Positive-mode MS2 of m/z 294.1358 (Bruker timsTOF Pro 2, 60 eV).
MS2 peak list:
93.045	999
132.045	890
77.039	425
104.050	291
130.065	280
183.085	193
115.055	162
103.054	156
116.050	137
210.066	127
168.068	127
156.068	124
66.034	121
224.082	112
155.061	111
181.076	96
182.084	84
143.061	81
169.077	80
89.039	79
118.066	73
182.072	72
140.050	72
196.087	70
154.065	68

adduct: [M+H]+
formula: C16H15N5O
smiles: Cc1cnc(C(=O)Nc2cccc(Cn3ccnc3)c2)cn1
